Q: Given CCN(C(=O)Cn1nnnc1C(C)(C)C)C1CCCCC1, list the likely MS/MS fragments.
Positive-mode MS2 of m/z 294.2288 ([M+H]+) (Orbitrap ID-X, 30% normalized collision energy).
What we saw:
ABUNDANT: 83.085 [C6H11+]; 126.128 [C8H16N+]; 168.138 [C10H18NO+]
LESS ABUNDANT: 44.049 [C2H6N+]; 55.054 [C4H7+]; 86.060 [C4H8NO+]; 88.076 [C4H10NO+]; 183.149
